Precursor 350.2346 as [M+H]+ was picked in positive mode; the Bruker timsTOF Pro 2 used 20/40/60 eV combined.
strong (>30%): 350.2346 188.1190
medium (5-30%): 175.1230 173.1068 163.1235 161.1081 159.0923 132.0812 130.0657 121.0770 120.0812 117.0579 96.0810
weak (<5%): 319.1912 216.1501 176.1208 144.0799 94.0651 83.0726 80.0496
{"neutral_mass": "349.2266", "precursor_ion": "C21H28N5+", "fragments": "188.1190 C11H14N3+, 159.0923 C10H11N2+, 132.0812 C9H10N+, 130.0657 C9H8N+, 120.0812 C8H10N+", "formula": "C21H27N5", "rdbe": "11", "groups": "tertiary amine; aniline nitrogen; pyridine; pyrrolidine; pyrimidine", "smiles": "C1CC1c1nc2c(c(NCC3CCN(C)C3c3cccnc3)n1)CCC2"}
